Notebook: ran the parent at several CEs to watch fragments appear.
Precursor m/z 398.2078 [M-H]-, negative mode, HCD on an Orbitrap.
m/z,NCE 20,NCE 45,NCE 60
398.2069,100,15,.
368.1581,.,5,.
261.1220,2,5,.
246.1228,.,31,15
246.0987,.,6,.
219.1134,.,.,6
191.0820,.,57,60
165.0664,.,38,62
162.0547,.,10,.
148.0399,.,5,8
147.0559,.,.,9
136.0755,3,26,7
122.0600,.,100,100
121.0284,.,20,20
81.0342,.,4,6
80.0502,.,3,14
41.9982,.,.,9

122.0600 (C7H8NO-) becomes the base peak at high energy, while 398.2069 (C22H28N3O4-) holds that role at low energy.
Formula: C22H29N3O4
Name: EiM08-38956
Smiles: COc1ccc(CN2CCC(NC(=O)c3c(C)cc(C)[nH]c3=O)CC2)cc1OC
